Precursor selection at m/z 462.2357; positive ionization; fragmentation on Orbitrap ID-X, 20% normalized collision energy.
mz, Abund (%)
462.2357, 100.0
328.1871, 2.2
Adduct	[M+H]+
Formula	C28H29F2N3O
Class	Benzene and substituted derivatives / Diphenylmethanes
Name	pimozide
Smiles	O=c1[nH]c2ccccc2n1C1CCN(CCCC(c2ccc(F)cc2)c2ccc(F)cc2)CC1
